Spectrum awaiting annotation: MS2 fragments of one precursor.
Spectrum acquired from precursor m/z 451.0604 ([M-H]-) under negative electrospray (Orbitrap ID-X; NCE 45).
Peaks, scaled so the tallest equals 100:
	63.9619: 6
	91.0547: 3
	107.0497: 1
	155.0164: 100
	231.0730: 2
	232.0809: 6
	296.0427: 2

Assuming [M-H]-, subtracting the adduct gives 451.0604 + 1.0073 = 452.0677 Da for the neutral.
Neutral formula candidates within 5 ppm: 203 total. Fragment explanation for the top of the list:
C20H18F2N2O4S2 +0.2 ppm, 100%
C18H12F4N6O2S -0.4 ppm, 100%
C12H14F2N8O7S +0.6 ppm, 100%
Fragments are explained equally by C20H18F2N2O4S2 and C18H12F4N6O2S; identified formula C20H18F2N2O4S2 (+0.2 ppm, RDBE 12).
Explaining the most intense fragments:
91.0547 C7H7-, loss of C13H10F2N2O4S2
63.9619 O2S-, loss of C20H17F2N2O2S
Verdict: Cc1ccc(S(=O)(=O)Nc2cc(F)c(F)cc2NS(=O)(=O)c2ccc(C)cc2)cc1 (formula C20H18F2N2O4S2).
